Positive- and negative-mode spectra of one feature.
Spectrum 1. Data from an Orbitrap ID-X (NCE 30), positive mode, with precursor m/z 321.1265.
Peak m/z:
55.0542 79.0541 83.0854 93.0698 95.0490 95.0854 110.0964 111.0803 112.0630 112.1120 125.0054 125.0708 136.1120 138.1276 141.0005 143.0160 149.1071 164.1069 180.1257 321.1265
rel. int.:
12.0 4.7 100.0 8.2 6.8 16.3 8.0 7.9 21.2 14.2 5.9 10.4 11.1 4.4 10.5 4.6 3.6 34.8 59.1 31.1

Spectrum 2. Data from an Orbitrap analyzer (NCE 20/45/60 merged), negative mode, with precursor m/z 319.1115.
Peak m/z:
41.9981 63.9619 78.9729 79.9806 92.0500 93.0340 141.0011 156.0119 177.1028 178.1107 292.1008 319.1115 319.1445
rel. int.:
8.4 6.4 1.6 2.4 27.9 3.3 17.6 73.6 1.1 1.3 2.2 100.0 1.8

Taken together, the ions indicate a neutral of 320.1192 from 321.1265 as [M+H]+, 320.1188 from 319.1115 as [M-H]-.
{"formula": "C16H20N2O3S", "fragments": "from the [M-H]- precursor, 156.0119 C6H6NO2S-, 141.0011 C6H5O2S-, 93.0340 C6H5O-, 92.0500 C6H6N-, 63.9619 O2S-", "smiles": "Cc1c(C2CCCCC2)noc1NS(=O)(=O)c1ccccc1"}
